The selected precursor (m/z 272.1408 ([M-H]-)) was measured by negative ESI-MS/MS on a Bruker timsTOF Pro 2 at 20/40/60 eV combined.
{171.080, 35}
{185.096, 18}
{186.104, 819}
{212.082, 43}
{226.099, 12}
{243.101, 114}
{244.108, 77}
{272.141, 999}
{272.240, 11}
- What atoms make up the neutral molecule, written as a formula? C15H19N3O2
- Major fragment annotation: 244.108 C13H14N3O2-; 243.101 C13H13N3O2-; 212.082 C12H10N3O-; 186.104 C11H12N3-
- What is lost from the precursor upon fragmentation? C2H4 (ethylene) to 244.108
- Sum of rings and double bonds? 8
- What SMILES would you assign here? CCOCC(=O)Nc1cc(-c2cccc(C)c2C)n[nH]1
